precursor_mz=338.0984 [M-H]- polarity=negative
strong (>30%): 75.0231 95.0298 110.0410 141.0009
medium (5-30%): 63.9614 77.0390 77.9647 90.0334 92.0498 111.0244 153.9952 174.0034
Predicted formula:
C15H18FN3O3S
For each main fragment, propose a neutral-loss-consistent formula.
141.0009 C6H5O2S-, 95.0298 C6H4F-, 75.0231 C6H3-
Substructure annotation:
sulfonamide, benzene ring, pyrazole, aryl fluoride
Enter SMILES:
Fc1ccccc1S(=O)(=O)NCC1CCOC1c1cnn(C)c1
Identify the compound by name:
rac-2-fluoro-N-{[(2R,3S)-2-(1-methyl-1H-pyrazol-4-yl)oxolan-3-yl]methyl}benzene-1-sulfonamide
Which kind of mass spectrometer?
Bruker timsTOF Pro 2
Which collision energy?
60 eV
Collision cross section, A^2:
188.6
